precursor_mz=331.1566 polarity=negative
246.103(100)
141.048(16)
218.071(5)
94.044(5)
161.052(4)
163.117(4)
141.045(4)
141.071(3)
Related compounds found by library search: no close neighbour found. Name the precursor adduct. [M-H]-. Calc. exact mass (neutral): 332.1649. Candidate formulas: C17H21FN4O2 (-2.9 ppm), C19H25ClN2O (-5.0 ppm), C12H21FN6O4 (+9.2 ppm); 43 CHNOPSFCl formulas within 10 ppm. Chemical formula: C17H21FN4O2. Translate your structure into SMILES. CCN(CC(=O)NC(C)C)C(=O)c1ccc(-n2cccn2)c(F)c1. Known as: 2-{N-ethyl-1-[3-fluoro-4-(1H-pyrazol-1-yl)phenyl]formamido}-N-(propan-2-yl)acetamide. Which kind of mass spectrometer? Bruker timsTOF Pro 2. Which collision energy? 20/40 eV combined. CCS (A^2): 182.4.
